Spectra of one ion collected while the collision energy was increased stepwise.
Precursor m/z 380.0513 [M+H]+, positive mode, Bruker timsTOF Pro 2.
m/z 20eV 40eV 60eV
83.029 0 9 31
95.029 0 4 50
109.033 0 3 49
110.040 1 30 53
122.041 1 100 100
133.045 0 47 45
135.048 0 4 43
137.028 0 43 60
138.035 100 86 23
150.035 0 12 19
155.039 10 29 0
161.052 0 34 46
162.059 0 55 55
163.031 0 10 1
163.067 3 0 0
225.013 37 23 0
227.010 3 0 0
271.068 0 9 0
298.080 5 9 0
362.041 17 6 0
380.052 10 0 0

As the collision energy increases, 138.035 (C7H5FNO+) gives way to 122.041 (C7H5FN+) as the dominant ion.
{"formula": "C16H11F2N3O4S", "smiles": "O=C(O)c1cc(F)ccc1NS(=O)(=O)c1cnn(-c2ccccc2F)c1"}
